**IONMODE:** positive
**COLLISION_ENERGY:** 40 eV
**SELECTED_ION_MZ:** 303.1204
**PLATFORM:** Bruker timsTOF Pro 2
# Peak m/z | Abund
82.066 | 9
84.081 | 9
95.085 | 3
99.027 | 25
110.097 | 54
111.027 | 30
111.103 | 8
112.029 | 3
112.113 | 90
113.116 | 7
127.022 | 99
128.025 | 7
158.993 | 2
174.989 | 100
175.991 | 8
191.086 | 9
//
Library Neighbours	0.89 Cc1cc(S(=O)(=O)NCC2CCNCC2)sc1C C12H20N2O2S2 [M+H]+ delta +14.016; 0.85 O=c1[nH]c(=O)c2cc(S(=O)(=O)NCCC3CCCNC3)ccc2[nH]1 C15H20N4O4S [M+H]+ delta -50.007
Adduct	[M+H]+
Formula	C13H22N2O2S2
Diagnostic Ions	84.081 = tetrahydropyridinium (piperidine type)
Groups	secondary amine; sulfonamide; piperidine; thiophene
Smiles	Cc1cc(S(=O)(=O)NCCC2CCCNC2)sc1C
Name	4,5-dimethyl-N-[2-(piperidin-3-yl)ethyl]thiophene-2-sulfonamide
